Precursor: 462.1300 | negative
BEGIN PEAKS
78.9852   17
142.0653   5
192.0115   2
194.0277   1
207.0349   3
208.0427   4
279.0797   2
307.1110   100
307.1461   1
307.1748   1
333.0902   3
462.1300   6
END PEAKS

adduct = [M-H]-
formula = C22H23F2N3O4S
fragments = 333.0902 C16H17N2O4S-; 78.9852 CH3O2S-
rdbe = 12
smiles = CCN(CC)C(=O)Cn1cc(S(=O)(=O)CC(=O)Nc2ccc(F)cc2F)c2ccccc21
instrument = Orbitrap ID-X
collision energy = NCE 20%
